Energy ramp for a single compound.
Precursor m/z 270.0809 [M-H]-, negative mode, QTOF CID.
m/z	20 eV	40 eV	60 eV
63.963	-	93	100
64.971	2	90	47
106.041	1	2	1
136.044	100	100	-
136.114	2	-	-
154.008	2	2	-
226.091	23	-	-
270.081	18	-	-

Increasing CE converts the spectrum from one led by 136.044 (C4H10NO2S-) to one led by 63.963 (O2S-).
1. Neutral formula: C12H17NO4S
2. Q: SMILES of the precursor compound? N(CC)(CC)S(=O)(=O)c1cc(C(=O)O)ccc1C
